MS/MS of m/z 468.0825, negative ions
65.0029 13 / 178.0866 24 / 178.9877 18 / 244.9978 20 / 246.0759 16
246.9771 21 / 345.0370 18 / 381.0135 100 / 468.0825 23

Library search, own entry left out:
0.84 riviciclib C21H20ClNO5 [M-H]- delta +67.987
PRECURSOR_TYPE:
[M-H]-
Neutral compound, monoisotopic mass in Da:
469.0904
Which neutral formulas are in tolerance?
C12H26Cl2N5O8P (+0.4 ppm), C22H19ClF3NO5 (-1.3 ppm), C19H13F2N9O2S (+3.6 ppm), C14H26ClF2N3O6S2 (-4.7 ppm); 186 CHNOPSFCl formulas within 5 ppm
Best-fit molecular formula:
C22H19ClF3NO5
Can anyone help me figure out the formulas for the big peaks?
178.9877 C7H3ClF3-
Neutral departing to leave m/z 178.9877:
C15H15NO5
Compound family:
Phenylpropanoids and polyketides > Flavonoids > Flavones
Putative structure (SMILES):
CN1CCC(c2c(O)cc(O)c3c(=O)cc(-c4ccc(C(F)(F)F)cc4Cl)oc23)C1CO
Identified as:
Voruciclib
Which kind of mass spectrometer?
Orbitrap ID-X
Energy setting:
60% (normalized)
